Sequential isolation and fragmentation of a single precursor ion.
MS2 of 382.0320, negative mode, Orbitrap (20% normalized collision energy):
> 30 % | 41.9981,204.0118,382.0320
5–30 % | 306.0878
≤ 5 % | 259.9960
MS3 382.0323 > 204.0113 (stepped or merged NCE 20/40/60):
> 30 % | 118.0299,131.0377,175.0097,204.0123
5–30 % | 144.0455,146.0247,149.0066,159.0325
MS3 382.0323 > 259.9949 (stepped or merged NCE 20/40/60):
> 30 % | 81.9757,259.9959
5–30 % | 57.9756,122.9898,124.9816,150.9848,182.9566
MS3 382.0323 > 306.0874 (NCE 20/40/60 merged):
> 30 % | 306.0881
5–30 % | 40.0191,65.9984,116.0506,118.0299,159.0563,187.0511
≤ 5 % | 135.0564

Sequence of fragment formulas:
C18H12N3O3S2- -(C7H6O2)-> C11H6N3OS2-
ADDUCT	[M-H]-
FORMULA	C18H13N3O3S2
SMILES	c12ccc(C3NC(=O)c4sc(=S)n(-c5ccccc5)c4N3)cc1OCO2
NAME	5-(1,3-benzodioxol-5-yl)-3-phenyl-2-thioxo-2,3,5,6-tetrahydro[1,3]thiazolo[4,5-d]pyrimidin-7(4H)-one
